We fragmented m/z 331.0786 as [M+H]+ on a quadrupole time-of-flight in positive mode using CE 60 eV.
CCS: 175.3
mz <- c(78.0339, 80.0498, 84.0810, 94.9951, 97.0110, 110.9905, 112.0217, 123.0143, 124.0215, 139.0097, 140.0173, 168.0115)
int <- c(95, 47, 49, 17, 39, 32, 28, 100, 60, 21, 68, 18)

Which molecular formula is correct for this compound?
C13H18N2O4S2
Formula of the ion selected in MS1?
C13H19N2O4S2+
Diagnostic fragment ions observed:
84.0810 = tetrahydropyridinium (piperidine type)
How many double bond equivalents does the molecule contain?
6
Key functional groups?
ester, methoxy, sulfonamide, thioether, pyridine, piperidine
Which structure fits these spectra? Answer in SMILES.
COC(=O)CSc1ccc(S(=O)(=O)N2CCCCC2)cn1
Compound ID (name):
methyl 2-{[5-(piperidine-1-sulfonyl)pyridin-2-yl]sulfanyl}acetate
